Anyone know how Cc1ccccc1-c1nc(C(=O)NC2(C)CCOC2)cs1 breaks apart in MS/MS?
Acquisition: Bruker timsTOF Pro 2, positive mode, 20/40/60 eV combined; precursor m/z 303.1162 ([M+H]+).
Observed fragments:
# mz, rel_int
85.0653, 11
116.0500, 3
117.0574, 2
118.0653, 2
130.0660, 4
134.0194, 2
140.0503, 5
141.0574, 3
142.0657, 2
147.0270, 8
173.0305, 3
174.0381, 21
201.0491, 24
202.0328, 97
219.0593, 50
220.0437, 5
303.1167, 100
CCS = 171.2
